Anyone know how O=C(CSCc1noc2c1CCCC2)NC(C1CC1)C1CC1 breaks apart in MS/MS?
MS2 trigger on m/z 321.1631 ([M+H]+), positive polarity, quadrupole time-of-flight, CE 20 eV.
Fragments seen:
+++ (> 30 %) | 95.086 [C7H11+]
++ (5–30 %) | 67.055 [C5H7+]; 93.070 [C7H9+]; 182.064 [C9H12NOS+]; 210.059 [C10H12NO2S+]; 321.164 [C17H25N2O2S+]
+ (≤ 5 %) | 227.085 [C10H15N2O2S+]
Ion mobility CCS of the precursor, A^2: 181.8
